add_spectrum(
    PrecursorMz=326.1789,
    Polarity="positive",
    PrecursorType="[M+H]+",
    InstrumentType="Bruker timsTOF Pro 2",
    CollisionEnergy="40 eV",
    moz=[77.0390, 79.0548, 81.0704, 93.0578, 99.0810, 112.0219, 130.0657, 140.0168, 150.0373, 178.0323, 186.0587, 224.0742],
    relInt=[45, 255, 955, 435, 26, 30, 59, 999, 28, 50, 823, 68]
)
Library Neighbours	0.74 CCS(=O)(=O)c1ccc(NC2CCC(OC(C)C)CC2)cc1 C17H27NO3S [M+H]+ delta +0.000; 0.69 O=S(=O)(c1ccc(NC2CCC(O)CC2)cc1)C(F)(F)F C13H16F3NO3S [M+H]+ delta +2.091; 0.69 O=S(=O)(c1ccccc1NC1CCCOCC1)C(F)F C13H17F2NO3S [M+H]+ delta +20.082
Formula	C17H27NO3S
Fragments	224.0742 C11H14NO2S+, 186.0587 C8H12NO2S+, 178.0323 C9H8NOS+, 140.0168 C6H6NOS+, 130.0657 C9H8N+, 93.0578 C6H7N+, 81.0704 C6H9+, 79.0548 C6H7+
Groups	sulfone; aniline nitrogen; benzene ring
Smiles	CCS(=O)(=O)c1ccccc1NC1CCC(OC(C)C)CC1
Name	2-(ethanesulfonyl)-N-[4-(propan-2-yloxy)cyclohexyl]aniline
